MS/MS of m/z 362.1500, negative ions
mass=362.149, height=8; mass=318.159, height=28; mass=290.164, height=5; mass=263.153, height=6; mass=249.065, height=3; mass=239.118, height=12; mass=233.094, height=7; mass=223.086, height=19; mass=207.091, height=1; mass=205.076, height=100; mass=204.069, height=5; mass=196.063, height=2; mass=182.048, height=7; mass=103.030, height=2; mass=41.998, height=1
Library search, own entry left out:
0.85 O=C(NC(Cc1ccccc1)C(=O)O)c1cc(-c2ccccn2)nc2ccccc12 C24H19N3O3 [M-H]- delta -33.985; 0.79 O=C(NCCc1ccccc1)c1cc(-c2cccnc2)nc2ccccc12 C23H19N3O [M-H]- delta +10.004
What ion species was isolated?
[M-H]-
What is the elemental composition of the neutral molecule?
C21H21N3O3
Write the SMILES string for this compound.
CC(C)CC(NC(=O)c1cc(-c2ccccn2)nc2ccccc12)C(=O)O
Which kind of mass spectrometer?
Orbitrap ID-X, MSn scans merged into one pseudo-MS2
Collision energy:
NCE 20/30/40/60 merged
